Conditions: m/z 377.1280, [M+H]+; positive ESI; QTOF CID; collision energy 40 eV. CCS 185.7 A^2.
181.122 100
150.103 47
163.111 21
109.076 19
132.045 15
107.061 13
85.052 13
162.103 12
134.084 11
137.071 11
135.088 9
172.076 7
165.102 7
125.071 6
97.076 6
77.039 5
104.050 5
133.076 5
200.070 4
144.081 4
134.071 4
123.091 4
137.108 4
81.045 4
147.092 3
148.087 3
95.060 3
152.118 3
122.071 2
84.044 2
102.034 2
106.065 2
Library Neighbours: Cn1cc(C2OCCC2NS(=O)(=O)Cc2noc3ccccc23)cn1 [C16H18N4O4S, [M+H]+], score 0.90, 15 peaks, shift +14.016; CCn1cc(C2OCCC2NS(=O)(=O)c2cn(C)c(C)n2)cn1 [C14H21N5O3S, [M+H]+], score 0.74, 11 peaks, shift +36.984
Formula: C17H20N4O4S
Precursor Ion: C17H21N4O4S+
Fragments: 150.103 C8H12N3+, 132.045 C8H6NO+, 109.076 C6H9N2+
Diagnostic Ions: 77.039 = phenyl
Smiles: c12ccccc1onc2CS(=O)(=O)NC1CCOC1c1cnn(CC)c1
Name: 1-(1,2-benzoxazol-3-yl)-N-[(2R,3S)-2-(1-ethyl-1H-pyrazol-4-yl)oxolan-3-yl]methanesulfonamide
